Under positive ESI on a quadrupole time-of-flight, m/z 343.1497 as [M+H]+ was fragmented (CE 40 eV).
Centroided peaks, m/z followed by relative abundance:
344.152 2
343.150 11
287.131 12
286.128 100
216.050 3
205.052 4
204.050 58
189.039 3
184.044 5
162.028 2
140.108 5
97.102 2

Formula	C14H17F3N6O
Smiles	n12ncnc1nc(C(F)(F)F)cc2NC1C(=O)NCC1(CC)CC
Name	4,4-diethyl-3-{[5-(trifluoromethyl)-[1,2,4]triazolo[1,5-a]pyrimidin-7-yl]amino}pyrrolidin-2-one
